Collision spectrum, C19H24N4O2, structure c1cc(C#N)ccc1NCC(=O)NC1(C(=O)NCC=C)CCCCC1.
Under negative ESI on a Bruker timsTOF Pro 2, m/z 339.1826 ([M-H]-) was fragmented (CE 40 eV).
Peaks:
[181.1351,100]
[102.0353,43]
[237.0786,26]
[155.0489,23]
[117.0466,16]
[164.1089,15]
[157.0411,11]
[157.0770,11]
Ion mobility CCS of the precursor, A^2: 189.6
